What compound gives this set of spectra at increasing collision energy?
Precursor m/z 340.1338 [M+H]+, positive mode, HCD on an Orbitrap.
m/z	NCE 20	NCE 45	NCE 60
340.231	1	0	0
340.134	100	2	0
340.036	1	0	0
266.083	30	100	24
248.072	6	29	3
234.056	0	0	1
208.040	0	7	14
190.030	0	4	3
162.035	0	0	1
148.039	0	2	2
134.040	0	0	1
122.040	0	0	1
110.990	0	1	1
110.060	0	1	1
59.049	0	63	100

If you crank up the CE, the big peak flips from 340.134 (C20H19FNO3+) to 59.049 (C3H7O+).
Question: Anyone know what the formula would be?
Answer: C20H18FNO3
Question: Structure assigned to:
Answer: 6-fluoro-1-(2-methoxyethyl)-3-(4-methylbenzoyl)-1,4-dihydroquinolin-4-one
Question: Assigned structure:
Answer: COCCn1cc(C(=O)c2ccc(C)cc2)c(=O)c2cc(F)ccc21
